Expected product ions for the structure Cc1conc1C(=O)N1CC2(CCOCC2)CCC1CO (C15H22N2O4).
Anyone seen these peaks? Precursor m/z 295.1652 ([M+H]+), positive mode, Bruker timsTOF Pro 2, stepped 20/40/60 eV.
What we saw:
(295.1655, 100)
(277.1559, 34)
(169.0612, 9)
(168.1389, 32)
(110.0247, 29)
(107.0859, 10)
(105.0700, 8)
(93.0712, 7)
(91.0552, 18)
(81.0709, 9)
(79.0551, 14)
(77.0397, 12)
CCS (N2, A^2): 165.8
